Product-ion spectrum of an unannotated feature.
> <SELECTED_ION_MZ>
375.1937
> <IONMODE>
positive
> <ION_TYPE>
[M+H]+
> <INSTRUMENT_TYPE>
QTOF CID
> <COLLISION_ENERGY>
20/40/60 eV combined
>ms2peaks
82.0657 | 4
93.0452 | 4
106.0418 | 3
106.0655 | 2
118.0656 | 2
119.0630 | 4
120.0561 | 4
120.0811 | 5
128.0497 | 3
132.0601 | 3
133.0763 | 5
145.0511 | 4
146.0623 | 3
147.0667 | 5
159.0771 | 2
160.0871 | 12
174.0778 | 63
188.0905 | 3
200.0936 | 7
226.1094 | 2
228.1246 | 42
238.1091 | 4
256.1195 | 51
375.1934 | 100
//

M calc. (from [M+H]+): 375.1937 - 1.0073 = 374.1864 Da
Of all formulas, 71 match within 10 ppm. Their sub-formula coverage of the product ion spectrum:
C18H23FN6O2 -0.6 ppm, 95%
C19H27N4O2P -2.0 ppm, 69%
C21H22N6O +2.4 ppm, 94%
Tie-break: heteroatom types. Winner C21H22N6O (+2.4 ppm, RDBE 14); runner-up C18H23FN6O2 needs more element kinds.
MS2 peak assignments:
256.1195 C13H14N5O+, loss of C8H9N
228.1246 C12H14N5+, loss of C9H9NO
200.0936 C10H10N5+, loss of C11H13NO
174.0778 C8H8N5+, loss of C13H15NO
160.0871 C9H10N3+, loss of C12H13N3O
133.0763 C8H9N2+, loss of C13H14N4O
120.0811 C8H10N+, loss of C13H13N5O
Parts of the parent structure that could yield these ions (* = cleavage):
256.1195 *C(=O)C1CCN(c2cncc(-n3cccn3)n2)CC1
228.1246 *C1CCN(c2cncc(-n3cccn3)n2)CC1
160.0871 *c1cncc(N2CCC(*)CC2)n1
120.0811 *N1CCc2ccccc21
Solution: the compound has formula C21H22N6O and SMILES c12ccccc1CCN2C(=O)C1CCN(c2cncc(-n3cccn3)n2)CC1.
